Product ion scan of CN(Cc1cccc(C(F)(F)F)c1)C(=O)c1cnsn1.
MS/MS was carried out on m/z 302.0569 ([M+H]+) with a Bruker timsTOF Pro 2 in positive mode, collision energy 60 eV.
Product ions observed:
MAJOR, above 30% of base peak: 109.0451 [C7H6F+] 159.0421 [C8H6F3+]
MODERATE, 5-30%: 83.0295 99.0232 [C8H3+] 119.0295 [C8H4F+] 139.0360
MINOR, below 5%: 89.0388 [C7H5+] 147.0361
Ion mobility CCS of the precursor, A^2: 161.7
